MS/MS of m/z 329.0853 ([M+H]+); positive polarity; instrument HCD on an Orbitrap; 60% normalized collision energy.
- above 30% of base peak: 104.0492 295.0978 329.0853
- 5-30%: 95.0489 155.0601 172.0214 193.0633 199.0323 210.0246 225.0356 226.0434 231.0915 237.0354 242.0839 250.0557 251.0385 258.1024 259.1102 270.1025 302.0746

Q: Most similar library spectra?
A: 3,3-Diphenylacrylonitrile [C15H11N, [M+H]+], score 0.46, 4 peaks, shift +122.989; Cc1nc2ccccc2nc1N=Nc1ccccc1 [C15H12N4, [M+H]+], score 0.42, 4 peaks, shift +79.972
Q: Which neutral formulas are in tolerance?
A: C19H12N4S (-0.7 ppm), C8H12ClF3N8O (+1.7 ppm), C16H19ClFO2P (-4.6 ppm); 43 CHNOPSFCl formulas within 5 ppm
Q: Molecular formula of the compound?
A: C19H12N4S
Q: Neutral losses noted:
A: C6H6 (benzene) to 251.0385
Q: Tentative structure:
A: c1cccc(-c2nnc3sc(C#N)c(N)c3c2-c2ccccc2)c1
